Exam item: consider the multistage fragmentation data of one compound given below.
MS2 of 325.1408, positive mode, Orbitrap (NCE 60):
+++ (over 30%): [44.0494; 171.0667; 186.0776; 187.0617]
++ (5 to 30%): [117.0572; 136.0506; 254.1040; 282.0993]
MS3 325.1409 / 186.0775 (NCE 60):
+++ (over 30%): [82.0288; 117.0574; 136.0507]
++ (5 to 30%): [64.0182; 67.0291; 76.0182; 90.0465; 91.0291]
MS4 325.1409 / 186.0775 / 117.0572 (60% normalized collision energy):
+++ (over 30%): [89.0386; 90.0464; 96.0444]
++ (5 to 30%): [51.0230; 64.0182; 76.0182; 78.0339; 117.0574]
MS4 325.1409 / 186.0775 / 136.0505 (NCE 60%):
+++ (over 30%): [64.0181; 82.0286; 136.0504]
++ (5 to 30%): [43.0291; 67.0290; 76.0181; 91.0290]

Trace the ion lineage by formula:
C16H17N6O2+, minus C7H9NO2 gives C9H8N5+
{"adduct": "[M+H]+", "formula": "C16H16N6O2", "smiles": "n1c(-c2ccnc(-n3cccn3)c2)noc1C12CNCC1COC2", "name": "rac-4-{5-[(3aR,6aR)-hexahydro-1H-furo[3,4-c]pyrrol-3a-yl]-1,2,4-oxadiazol-3-yl}-2-(1H-pyrazol-1-yl)pyridine"}
